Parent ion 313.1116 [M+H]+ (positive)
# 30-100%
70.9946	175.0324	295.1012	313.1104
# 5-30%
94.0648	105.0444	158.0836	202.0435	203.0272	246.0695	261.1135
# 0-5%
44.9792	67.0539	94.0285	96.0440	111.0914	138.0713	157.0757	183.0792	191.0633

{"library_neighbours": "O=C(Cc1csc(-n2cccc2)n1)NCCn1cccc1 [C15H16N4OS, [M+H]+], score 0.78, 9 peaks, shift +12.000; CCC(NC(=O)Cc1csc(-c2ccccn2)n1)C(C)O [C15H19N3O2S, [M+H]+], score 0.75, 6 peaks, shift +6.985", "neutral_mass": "312.1045", "formula": "C16H16N4OS", "precursor_ion": "C16H17N4OS+", "fragments": "295.1012 C16H15N4S+; 246.0695 C12H12N3OS+; 203.0272 C10H7N2OS+; 202.0435 C10H8N3S+; 175.0324 C9H7N2S+", "groups": "amide; pyridine; thiazole", "smiles": "O=C(Cc1csc(-c2ccccn2)n1)NCCn1cccc1", "instrument": "Orbitrap ID-X", "collision_energy": "merged NCE 20/30/60"}
